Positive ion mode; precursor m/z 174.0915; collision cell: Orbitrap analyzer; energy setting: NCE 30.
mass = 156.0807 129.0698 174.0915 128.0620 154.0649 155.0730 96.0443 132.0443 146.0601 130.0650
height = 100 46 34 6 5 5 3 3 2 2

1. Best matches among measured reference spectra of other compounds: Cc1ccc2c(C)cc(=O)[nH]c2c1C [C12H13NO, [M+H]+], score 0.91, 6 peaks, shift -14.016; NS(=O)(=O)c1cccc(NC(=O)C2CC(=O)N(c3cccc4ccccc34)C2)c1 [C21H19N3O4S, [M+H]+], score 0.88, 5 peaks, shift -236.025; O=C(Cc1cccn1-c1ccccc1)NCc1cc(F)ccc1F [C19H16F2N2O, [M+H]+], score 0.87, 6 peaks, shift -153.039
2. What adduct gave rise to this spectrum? [M+H-H2O]+
3. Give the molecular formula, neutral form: C11H13NO2
4. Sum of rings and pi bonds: 6
5. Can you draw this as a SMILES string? O=C(O)c1ccccc1N1CCCC1
